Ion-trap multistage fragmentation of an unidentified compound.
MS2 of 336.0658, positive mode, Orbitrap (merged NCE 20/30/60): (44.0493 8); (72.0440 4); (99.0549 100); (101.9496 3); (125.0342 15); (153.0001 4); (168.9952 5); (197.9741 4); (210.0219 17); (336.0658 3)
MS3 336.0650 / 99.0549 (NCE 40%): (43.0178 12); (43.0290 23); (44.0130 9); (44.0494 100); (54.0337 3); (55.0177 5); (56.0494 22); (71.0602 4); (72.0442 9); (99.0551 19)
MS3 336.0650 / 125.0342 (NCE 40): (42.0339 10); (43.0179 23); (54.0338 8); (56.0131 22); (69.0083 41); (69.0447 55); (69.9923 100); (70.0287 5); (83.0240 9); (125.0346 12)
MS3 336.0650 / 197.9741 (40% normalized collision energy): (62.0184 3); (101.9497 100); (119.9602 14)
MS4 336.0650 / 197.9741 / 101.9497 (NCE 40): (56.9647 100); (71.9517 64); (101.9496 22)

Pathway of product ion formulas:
C14H14N3O5S+, minus C10H7NO4S gives C4H7N2O+
C14H14N3O5S+, minus C9H9NO3S gives C5H5N2O2+
Q: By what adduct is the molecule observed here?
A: [M+H]+
Q: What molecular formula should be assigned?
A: C14H13N3O5S
Q: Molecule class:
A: Organoheterocyclic compounds / Benzothiazines
Q: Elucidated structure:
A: Cc1cc(NC(=O)C2=C(O)c3ccccc3S(=O)(=O)N2C)no1
Q: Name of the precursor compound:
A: isoxicam
